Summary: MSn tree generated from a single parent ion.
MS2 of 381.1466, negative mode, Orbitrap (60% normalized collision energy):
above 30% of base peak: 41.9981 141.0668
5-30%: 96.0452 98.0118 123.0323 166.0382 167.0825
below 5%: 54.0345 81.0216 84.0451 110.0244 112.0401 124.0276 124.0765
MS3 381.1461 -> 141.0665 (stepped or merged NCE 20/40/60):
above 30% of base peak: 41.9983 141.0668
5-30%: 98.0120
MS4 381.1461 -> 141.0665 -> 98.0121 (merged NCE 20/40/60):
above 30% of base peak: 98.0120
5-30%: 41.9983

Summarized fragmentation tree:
C18H22FN2O6- -(C12H13FO4)-> C6H9N2O2- -(C3H7)-> C3H2N2O2-
{"adduct": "[M-H]-", "formula": "C18H23FN2O6", "smiles": "CC(C)C(NC(=O)OCc1ccccc1)C(=O)NC(CC(=O)O)C(=O)CF"}
